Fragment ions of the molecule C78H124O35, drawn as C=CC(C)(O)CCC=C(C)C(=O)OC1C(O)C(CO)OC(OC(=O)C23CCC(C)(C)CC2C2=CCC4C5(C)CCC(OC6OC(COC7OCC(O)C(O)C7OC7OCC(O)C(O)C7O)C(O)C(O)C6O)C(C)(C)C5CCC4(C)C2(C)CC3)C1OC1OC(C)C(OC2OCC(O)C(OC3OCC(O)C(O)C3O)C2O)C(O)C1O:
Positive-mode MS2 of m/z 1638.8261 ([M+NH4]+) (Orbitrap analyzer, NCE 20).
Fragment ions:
Strong: 311.150 167.107 [C10H15O2+] 149.096 [C10H13O+] 443.188.
